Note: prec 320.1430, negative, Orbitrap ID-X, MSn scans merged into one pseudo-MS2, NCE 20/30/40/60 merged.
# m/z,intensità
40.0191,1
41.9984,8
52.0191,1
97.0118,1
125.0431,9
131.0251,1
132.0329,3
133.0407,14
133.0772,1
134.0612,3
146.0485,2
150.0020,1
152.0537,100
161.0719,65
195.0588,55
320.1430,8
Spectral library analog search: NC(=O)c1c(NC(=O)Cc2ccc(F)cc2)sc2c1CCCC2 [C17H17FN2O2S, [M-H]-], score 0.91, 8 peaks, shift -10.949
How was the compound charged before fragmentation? [M-H]-
Neutral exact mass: 321.1511
Which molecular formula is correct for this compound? C16H23N3O2S
Notable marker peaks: 41.9984 = cyanate
Can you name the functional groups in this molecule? amide, urea, thiophene
Structure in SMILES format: NC(=O)c1c(NC(=O)NC2CCCCC2)sc2c1CCCC2
